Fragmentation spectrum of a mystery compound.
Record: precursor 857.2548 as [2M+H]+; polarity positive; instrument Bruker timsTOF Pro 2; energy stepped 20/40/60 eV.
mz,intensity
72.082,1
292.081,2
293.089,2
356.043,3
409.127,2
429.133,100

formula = C17H19F3N6O2S
groups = sulfonamide; benzene ring; trifluoromethyl
smiles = FC(F)(F)c1nnc2ccc(NCc3ccc(S(=O)(=O)N(CC)CC)cc3)nn12
